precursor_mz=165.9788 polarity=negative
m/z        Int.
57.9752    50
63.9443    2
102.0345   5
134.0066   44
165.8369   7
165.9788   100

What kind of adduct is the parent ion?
[M-H]-
Molecular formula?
C7H5NS2
What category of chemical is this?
Organoheterocyclic compounds > Benzothiazoles
Suggested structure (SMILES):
Sc1nc2ccccc2s1
What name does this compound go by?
2-mercaptobenzothiazole
Which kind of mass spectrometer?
Orbitrap ID-X
Which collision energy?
NCE 20/45/60 merged
